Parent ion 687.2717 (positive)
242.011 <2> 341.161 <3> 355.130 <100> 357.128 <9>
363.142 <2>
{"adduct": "[2M+Na]+", "neutral_mass": "332.1406", "formula": "C14H24N2O5S", "smiles": "CC1CCC(NS(=O)(=O)CC(=O)N2CCCC2C(=O)O)CC1", "instrument": "Bruker timsTOF Pro 2", "collision_energy": "40 eV", "ccs": "255.7"}
